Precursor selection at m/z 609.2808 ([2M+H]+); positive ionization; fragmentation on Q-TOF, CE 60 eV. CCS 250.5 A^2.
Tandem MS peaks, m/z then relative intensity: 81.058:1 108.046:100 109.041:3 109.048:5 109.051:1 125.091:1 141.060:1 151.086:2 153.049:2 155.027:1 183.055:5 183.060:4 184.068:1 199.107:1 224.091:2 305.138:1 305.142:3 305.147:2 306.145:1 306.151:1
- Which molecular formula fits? C15H20N4OS
- Double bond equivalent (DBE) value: 8
- What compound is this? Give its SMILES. CCn1cc(C2CSCCN2C(=O)c2c[nH]cc2C)cn1
